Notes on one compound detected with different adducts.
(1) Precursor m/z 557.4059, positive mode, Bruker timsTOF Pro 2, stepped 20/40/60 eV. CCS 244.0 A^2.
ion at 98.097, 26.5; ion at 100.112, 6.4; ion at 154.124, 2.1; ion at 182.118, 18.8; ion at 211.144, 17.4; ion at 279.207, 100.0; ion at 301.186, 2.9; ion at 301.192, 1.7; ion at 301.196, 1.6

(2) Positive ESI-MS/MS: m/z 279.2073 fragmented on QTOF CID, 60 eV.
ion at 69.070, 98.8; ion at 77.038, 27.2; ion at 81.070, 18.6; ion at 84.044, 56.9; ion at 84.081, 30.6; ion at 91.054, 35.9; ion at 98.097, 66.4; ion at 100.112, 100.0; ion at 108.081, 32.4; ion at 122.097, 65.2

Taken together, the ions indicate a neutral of 278.1993 from 557.4059 as [2M+H]+, 278.2000 from 279.2073 as [M+H]+.
Which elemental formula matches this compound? C16H26N2O2. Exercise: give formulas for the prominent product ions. from the [M+H]+ precursor, 122.097 C8H12N+; 100.112 C6H14N+; 98.097 C6H12N+; 84.044 C4H6NO+; 69.070 C5H9+. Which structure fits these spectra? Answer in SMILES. C=C(C)CN(CC)C(=O)C1CC(=O)N(C2CCCC2)C1.
